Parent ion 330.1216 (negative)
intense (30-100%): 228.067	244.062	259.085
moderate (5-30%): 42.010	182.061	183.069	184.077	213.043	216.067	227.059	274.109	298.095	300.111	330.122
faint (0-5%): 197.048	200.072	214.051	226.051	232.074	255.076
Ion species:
[M-H]-
Which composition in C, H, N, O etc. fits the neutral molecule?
C15H17N5O4
Q: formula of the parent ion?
C15H16N5O4-
Degrees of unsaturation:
10
Detected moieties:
ester, methoxy, benzene ring
Top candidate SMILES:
CC1=C(C(=O)OC)C(c2ccc(OC)cc2OC)n2nnnc2N1
MS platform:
Orbitrap ID-X
Collision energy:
NCE 30
